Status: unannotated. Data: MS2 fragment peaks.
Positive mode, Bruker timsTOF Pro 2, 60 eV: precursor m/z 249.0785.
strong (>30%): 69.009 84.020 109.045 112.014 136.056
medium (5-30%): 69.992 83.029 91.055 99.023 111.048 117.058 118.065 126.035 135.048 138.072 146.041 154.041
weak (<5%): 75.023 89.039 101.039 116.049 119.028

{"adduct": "[M+H]+", "formula": "C11H9FN4O2", "smiles": "n1c(C(=O)N2CCc3ccc(F)cc32)[nH][nH]c1=O"}
